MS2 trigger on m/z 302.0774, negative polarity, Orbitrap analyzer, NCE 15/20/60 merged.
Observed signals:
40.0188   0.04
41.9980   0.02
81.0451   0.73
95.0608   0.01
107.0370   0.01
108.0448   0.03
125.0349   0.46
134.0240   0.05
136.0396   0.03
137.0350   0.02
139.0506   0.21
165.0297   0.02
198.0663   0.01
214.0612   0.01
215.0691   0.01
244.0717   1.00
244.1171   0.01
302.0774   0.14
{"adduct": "[M-H]-", "neutral_mass": "303.0855", "precursor_ion": "C14H12N3O5-", "formula": "C14H13N3O5", "rdbe": "10", "groups": "ester, amide, benzene ring, pyrazole", "smiles": "c1(NC(=O)COC(=O)c2cc(C)[nH]n2)ccc2c(c1)OCO2"}
